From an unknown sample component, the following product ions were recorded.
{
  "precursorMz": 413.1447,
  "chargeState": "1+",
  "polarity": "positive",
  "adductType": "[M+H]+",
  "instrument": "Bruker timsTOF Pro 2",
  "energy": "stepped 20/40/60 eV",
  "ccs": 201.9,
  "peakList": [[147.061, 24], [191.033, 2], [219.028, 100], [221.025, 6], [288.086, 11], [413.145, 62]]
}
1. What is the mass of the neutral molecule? 412.1369
2. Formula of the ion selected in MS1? C21H22FN4O2S+
3. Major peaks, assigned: 288.086 C16H15FNOS+; 219.028 C12H8FOS+
4. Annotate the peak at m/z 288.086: C16H15FNOS+
5. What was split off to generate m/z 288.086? C5H7N3O
6. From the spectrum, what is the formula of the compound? C21H21FN4O2S
7. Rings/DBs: 13
8. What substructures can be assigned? amide, methoxy, aniline nitrogen, benzene ring, piperazine, thiophene, pyrimidine
9. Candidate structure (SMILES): COc1cc(N2CCN(C(=O)c3cc(C)c(-c4ccc(F)cc4)s3)CC2)ncn1
